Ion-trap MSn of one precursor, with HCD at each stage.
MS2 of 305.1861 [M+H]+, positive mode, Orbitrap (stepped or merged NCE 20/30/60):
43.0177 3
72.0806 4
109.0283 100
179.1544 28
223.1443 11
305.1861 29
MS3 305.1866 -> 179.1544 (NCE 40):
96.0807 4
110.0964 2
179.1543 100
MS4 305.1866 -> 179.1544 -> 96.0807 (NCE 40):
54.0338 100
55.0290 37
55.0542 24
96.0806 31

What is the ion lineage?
C17H25N2O3+ -(C6H6O3)-> C11H19N2+ -(C5H9N)-> C6H10N+
Q: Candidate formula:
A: C17H24N2O3
Q: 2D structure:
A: C1(CC(=O)N2CCCC2)CCN(C(=O)c2ccoc2C)CC1
